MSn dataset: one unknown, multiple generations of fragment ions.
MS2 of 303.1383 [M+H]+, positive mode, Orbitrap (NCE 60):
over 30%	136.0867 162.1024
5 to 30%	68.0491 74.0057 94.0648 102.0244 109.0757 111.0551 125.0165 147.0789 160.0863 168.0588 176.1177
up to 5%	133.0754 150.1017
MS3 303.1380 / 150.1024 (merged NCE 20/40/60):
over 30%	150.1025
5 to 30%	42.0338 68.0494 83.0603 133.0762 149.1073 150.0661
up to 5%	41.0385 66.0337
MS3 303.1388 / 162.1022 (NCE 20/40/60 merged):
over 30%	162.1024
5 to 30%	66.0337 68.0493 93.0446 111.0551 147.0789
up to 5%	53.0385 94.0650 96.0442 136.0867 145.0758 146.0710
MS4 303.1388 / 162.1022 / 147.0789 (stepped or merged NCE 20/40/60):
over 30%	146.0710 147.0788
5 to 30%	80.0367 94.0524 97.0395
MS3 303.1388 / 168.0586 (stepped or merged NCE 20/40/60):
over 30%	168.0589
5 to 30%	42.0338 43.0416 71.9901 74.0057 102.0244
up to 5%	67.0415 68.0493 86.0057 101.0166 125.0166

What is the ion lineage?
C14H19N6S+, minus C6H7N3S gives C8H12N3+
C14H19N6S+, minus C5H7N3S gives C9H12N3+, minus CH3 gives C8H9N3+
C14H19N6S+, minus C7H9N3 gives C7H10N3S+
Which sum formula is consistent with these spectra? C14H18N6S
Canonical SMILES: c1cc(C)nc(N2CCN(c3nnc(C4CC4)s3)CC2)n1
